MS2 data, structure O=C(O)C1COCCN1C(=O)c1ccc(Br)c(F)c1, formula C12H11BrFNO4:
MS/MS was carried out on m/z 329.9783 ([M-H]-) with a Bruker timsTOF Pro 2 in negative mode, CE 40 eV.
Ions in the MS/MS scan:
dominant [>30%]: 172.9405. intermediate [5-30%]: 78.9188 / 216.9306.
